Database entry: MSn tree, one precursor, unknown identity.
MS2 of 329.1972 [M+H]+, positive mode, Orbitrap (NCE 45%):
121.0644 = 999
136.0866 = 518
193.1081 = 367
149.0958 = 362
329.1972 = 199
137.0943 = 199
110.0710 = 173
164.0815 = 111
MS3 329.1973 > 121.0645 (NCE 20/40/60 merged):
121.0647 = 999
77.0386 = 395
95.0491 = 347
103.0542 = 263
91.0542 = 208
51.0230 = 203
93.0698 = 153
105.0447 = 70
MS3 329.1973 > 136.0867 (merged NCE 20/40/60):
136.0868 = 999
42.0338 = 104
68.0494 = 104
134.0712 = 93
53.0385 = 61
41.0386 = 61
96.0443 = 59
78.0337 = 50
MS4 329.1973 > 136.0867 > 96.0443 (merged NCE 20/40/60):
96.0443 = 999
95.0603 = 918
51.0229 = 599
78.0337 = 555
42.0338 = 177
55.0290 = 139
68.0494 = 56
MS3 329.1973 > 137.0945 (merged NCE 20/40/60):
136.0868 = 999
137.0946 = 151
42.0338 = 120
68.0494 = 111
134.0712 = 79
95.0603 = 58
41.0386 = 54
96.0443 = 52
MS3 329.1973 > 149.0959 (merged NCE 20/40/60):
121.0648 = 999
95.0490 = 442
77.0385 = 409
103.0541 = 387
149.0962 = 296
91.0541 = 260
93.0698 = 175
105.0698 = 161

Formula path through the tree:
C18H25N4O2+ -(C10H16N4O)-> C8H9O+
C18H25N4O2+ -(C11H15NO2)-> C7H10N3+
C18H25N4O2+ -(C11H14NO2)-> C7H11N3+
C18H25N4O2+ -(C8H12N4O)-> C10H13O+
{"formula": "C18H24N4O2", "smiles": "CCOc1ccccc1CCNC(=O)C1CCc2nc(C)nn2C1"}
